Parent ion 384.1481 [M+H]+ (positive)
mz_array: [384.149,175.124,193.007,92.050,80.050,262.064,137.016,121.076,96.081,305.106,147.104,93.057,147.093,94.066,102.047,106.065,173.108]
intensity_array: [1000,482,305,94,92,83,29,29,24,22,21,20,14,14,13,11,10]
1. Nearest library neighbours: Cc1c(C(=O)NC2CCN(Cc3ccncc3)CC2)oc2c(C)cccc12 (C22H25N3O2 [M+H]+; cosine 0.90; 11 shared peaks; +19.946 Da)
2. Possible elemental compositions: C21H22ClN3O2 (+2.0 ppm), C19H21N5O2S (-2.0 ppm), C10H21F4N5O6 (-5.1 ppm), C15H22F4N3O2P (+5.9 ppm), C18H22FNO7 (+7.3 ppm); 98 CHNOPSFCl formulas within 10 ppm
3. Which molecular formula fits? C21H22ClN3O2
4. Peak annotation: 193.007 C10H6ClO2+, 175.124 C11H15N2+, 92.050 C6H6N+, 80.050 C5H6N+
5. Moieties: amide; tertiary amine; benzene ring; pyridine; piperidine; furan; aryl chloride
6. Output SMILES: O=C(NC1CCN(Cc2ccncc2)CC1)c1oc2ccc(Cl)cc2c1C
7. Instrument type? Bruker timsTOF Pro 2
8. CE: stepped 20/40/60 eV
9. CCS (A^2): 212.0
